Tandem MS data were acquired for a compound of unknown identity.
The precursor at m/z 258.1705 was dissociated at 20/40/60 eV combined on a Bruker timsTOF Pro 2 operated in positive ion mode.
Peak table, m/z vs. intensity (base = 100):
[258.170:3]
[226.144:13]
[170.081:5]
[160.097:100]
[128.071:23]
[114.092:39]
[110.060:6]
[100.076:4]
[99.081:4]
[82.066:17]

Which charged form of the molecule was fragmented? [M+H]+. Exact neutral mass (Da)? 257.1627. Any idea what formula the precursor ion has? C13H24NO4+. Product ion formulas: 226.144 C12H20NO3+; 170.081 C8H12NO3+; 160.097 C7H14NO3+; 128.071 C6H10NO2+; 114.092 C6H12NO+; 110.060 C6H8NO+; 100.076 C5H10NO+; 82.066 C5H8N+. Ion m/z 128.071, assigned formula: C6H10NO2+. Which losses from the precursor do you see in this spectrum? CH4O (methanol) to 226.144. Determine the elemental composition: C13H23NO4. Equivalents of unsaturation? 3. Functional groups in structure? carboxylic acid, amide, methoxy, pyrrolidine. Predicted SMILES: COCC1(C(=O)O)CCCN1C(=O)CC(C)(C)C.
